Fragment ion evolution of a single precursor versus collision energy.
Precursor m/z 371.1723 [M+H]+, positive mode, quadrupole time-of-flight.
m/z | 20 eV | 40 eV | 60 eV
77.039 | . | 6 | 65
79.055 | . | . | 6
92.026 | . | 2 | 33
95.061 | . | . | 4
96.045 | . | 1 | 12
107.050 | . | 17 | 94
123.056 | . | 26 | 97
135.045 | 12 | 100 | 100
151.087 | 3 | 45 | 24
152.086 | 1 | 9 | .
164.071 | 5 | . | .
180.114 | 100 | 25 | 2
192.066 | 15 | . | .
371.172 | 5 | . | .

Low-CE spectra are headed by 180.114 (C9H14N3O+); high-CE spectra are headed by 135.045 (C8H7O2+).
1. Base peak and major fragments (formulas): 192.066 C10H10NO3+, 180.114 C9H14N3O+, 151.087 C8H11N2O+, 135.045 C8H7O2+, 123.056 C6H7N2O+, 107.050 C7H7O+, 96.045 C5H6NO+, 77.039 C6H5+
2. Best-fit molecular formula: C19H22N4O4
3. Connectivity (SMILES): CCOc1ncnc2c1CN(C(=O)CNC(=O)c1cccc(OC)c1)CC2
4. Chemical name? N-(2-{4-ethoxy-5H,6H,7H,8H-pyrido[4,3-d]pyrimidin-6-yl}-2-oxoethyl)-3-methoxybenzamide
